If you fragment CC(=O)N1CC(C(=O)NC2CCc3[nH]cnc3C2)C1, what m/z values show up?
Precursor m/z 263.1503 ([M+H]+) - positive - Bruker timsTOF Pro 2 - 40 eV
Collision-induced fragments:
+++ (over 30%) at m/z 121.0770 [C7H9N2+].
++ (5 to 30%) at m/z 94.0661 [C6H8N+] / 104.0504 [C7H6N+] / 192.1142 [C10H14N3O+].
+ (up to 5%) at m/z 150.1032 [C8H12N3+] / 119.0612 [C7H7N2+] / 77.0393 / 138.1038 [C7H12N3+].
CCS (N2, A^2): 155.4
